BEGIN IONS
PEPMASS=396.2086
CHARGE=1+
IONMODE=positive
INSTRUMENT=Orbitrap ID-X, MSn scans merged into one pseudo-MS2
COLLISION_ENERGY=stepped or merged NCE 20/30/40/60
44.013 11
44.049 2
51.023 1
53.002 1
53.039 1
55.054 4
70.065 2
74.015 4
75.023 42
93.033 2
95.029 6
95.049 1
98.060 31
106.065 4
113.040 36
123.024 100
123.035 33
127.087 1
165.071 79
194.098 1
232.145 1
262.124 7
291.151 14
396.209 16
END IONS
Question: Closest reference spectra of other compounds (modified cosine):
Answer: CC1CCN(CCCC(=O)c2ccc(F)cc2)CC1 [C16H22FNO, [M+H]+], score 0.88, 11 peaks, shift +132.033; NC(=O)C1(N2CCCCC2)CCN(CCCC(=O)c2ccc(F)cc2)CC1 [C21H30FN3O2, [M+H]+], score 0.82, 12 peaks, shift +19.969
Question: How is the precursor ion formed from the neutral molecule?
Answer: [M+H]+
Question: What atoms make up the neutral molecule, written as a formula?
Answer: C23H26FN3O2
Question: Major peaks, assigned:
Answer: 291.151 C16H20FN2O2+; 262.124 C15H17FNO2+; 165.071 C10H10FO+; 123.024 C7H4FO+; 98.060 C5H8NO+; 95.029 C6H4F+; 75.023 C6H3+; 44.013 CH2NO+
Question: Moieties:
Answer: lactam, ketone, tertiary amine, aniline nitrogen, benzene ring, piperidine, aryl fluoride
Question: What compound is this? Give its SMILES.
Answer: O=C(CCCN1CCC2(CC1)C(=O)NCN2c1ccccc1)c1ccc(F)cc1
Question: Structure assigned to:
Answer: spiperone
